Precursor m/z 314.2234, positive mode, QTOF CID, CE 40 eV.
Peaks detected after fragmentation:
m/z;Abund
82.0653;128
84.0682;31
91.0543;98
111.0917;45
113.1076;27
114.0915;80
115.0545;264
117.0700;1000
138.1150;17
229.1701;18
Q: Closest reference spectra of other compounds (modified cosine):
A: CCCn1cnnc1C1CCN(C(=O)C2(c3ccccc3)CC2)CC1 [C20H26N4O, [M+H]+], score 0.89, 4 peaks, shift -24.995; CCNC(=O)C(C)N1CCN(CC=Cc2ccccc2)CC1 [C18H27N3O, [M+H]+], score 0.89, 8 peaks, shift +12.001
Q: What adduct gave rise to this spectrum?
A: [M+H]+
Q: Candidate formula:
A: C19H27N3O
Q: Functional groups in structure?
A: amide, tertiary amine, benzene ring, piperazine
Q: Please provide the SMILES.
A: CC(C(=O)NC1CC1)N1CCN(CC=Cc2ccccc2)CC1
